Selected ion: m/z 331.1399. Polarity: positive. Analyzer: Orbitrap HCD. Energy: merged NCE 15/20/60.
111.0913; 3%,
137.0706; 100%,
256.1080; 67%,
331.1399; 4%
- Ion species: [M+H]+
- Which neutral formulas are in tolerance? C16H18N4O4 (-0.5 ppm), C13H27FO4S2 (-2.6 ppm), C18H25Cl2F (+2.7 ppm), C11H21F3N4O2S (-3.4 ppm), C17H14N8 (-4.6 ppm); 28 CHNOPSFCl formulas within 5 ppm
- Composition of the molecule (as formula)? C16H18N4O4
- Fragmentation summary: 256.1080 C14H14N3O2+, 137.0706 C7H9N2O+
- Which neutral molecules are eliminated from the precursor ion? C2H5NO2 (glycine) to 256.1080
- SMILES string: Cc1nn(C)c(C)c1C(=O)Nc1ccc(C(=O)NCC(=O)O)cc1
